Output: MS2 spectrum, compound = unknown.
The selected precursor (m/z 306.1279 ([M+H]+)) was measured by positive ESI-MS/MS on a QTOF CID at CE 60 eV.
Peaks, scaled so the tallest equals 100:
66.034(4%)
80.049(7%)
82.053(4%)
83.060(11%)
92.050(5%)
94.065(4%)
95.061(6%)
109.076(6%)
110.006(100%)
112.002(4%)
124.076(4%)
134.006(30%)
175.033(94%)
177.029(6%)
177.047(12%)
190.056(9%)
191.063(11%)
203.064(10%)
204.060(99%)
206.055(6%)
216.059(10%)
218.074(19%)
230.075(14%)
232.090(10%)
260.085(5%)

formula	C15H19N3O2S
name	2-(methoxymethyl)-4-[6-methyl-2-(thiophen-2-yl)pyrimidin-4-yl]morpholine
smiles	COCC1CN(c2cc(C)nc(-c3cccs3)n2)CCO1
